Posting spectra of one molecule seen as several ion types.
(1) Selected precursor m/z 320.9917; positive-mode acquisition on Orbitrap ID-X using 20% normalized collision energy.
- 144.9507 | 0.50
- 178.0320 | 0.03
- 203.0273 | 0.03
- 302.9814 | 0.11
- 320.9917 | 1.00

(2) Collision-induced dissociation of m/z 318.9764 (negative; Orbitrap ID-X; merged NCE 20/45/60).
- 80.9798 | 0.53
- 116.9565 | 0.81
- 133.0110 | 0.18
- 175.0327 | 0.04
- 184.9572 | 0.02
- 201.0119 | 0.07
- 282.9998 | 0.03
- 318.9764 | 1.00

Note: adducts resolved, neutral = 319.9844 from 320.9917 as [M+H]+, 319.9837 from 318.9764 as [M-H]-.
{"formula": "C14H9ClN2OS2", "fragments": "from the [M-H]- precursor, 282.9998 C14H7N2OS2-; 116.9565 C4H2ClS-; 80.9798 C4HS-", "smiles": "O=C(Nc1nc(-c2ccccc2)cs1)c1ccc(Cl)s1"}
